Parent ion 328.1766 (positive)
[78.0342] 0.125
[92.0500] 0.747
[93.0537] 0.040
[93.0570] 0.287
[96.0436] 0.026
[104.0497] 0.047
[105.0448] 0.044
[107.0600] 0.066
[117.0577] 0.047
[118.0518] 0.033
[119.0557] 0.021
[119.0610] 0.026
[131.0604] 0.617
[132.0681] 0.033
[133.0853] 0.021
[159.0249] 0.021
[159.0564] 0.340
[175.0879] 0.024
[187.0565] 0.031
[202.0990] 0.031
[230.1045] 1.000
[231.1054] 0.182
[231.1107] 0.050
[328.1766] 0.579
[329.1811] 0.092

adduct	[M+H]+
candidate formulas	C17H21N5O2 (-0.6 ppm), C9H25N7O4S (+1.4 ppm), C9H23ClFN9O (-1.5 ppm), C15H20F3N5 (+6.9 ppm), C17H26FNO2S (+7.6 ppm); 27 CHNOPSFCl formulas within 10 ppm
formula	C17H21N5O2
fragments	230.1045 C11H12N5O+, 92.0500 C6H6N+, 78.0342 C5H4N+
groups	amide; pyridine; morpholine
smiles	CC1(C2CC2)COCCN1C(=O)c1cn(Cc2ccccn2)nn1
instrument	Bruker timsTOF Pro 2
collision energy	stepped 20/40/60 eV
ccs	171.1
